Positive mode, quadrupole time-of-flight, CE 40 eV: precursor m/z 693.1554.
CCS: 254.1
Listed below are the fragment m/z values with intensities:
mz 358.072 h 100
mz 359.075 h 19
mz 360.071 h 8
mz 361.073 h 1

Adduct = [2M+Na]+
Formula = C16H17NO5S
Rdbe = 9
